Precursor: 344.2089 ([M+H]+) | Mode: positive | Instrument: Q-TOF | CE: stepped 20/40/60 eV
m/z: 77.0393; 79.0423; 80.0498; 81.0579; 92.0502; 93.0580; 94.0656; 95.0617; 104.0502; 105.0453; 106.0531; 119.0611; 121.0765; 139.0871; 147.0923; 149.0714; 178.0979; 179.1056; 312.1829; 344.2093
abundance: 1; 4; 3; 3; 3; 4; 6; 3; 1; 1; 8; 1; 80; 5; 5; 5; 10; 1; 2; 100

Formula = C18H25N5O2
Smiles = COCC1CN(C(=O)c2cc(N(C)C)ccn2)CC1c1cnn(C)c1
